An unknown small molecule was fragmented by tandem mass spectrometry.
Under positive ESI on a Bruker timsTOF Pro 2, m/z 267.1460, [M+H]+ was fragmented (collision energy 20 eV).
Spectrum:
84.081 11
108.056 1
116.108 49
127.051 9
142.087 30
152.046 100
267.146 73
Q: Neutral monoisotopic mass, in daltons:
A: 266.1379
Q: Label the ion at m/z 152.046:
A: C6H6N3O2+
Q: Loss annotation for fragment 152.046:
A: C6H13NO
Q: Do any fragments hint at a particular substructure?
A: 84.081 = tetrahydropyridinium (piperidine type)
Q: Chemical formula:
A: C12H18N4O3
Q: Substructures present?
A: methoxy; urea; piperidine; pyrimidine
Q: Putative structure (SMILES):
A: COc1nccc(NC(=O)N2CCCC(OC)C2)n1
